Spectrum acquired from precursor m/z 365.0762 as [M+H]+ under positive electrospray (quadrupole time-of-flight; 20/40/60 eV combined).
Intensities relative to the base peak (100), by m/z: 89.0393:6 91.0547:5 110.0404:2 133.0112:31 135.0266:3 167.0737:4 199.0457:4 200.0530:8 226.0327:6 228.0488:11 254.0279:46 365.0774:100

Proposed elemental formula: C20H13FN2O2S. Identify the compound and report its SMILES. c1cccc(NC(=O)c2sc(-c3ccco3)nc2-c2ccccc2)c1F.
